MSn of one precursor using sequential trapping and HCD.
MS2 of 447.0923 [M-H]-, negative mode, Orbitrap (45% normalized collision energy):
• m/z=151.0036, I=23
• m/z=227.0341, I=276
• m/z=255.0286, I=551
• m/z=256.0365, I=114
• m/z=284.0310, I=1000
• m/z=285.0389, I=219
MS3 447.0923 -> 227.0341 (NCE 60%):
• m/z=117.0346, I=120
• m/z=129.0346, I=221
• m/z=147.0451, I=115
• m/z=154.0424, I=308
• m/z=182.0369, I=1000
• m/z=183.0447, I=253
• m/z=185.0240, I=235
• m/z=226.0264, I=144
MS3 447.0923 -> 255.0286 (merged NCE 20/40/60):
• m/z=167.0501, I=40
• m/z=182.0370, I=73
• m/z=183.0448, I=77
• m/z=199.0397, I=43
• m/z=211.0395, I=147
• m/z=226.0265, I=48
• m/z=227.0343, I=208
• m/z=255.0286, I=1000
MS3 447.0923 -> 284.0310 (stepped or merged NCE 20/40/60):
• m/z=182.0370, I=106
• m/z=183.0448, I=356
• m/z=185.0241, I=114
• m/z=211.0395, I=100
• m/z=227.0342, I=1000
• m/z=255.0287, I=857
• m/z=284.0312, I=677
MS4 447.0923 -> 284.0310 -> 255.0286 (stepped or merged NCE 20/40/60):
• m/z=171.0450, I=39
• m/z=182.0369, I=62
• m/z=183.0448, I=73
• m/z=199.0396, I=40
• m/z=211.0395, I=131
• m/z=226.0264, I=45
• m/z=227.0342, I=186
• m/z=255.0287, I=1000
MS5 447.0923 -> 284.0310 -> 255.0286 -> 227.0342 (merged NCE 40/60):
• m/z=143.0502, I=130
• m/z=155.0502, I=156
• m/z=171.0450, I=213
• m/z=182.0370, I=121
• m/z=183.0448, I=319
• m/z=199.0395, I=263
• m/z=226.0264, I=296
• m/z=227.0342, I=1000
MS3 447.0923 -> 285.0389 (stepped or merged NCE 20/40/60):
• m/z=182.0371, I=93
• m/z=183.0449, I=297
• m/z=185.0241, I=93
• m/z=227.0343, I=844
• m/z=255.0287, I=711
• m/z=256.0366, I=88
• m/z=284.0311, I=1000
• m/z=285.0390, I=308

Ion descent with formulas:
C21H19O11- -(C7H12O6)-> C14H7O5-
C21H19O11- -(C6H11O5)-> C15H8O6- -(CHO)-> C14H7O5- -(CO)-> C13H7O4-
C21H19O11- -(C6H10O5)-> C15H9O6-
FORMULA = C21H20O11
NP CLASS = Shikimates and Phenylpropanoids; Flavonoids; Flavonols
SMILES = O=c1c(OC2OC(CO)C(O)C(O)C2O)c(-c2ccc(O)cc2)oc2cc(O)cc(O)c12
REPORTED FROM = Camellia sinensis, Phaseolus vulgaris, Ginkgo biloba, Humulus lupulus and 533 more
